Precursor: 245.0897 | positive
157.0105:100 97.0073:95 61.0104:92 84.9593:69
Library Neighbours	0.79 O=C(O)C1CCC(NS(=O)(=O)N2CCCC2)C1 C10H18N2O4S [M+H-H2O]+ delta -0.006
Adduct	[M+Na]+
Formula	C11H14N2O3
Smiles	CC(C)NC(=O)Nc1cccc(C(=O)O)c1
Instrument	Orbitrap ID-X
Collision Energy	60% (normalized)
